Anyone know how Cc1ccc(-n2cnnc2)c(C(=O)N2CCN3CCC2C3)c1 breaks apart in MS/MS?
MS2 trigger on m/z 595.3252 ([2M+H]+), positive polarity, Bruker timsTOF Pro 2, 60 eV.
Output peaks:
moz:85.0768, intensity:5, label:C4H9N2+
moz:113.1084, intensity:10, label:C6H13N2+
moz:159.0552, intensity:4
moz:186.0667, intensity:57, label:C10H8N3O+
moz:202.0984, intensity:5
moz:270.1345, intensity:6, label:C14H16N5O+
moz:298.1671, intensity:100, label:C16H20N5O+
Collision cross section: 244.5
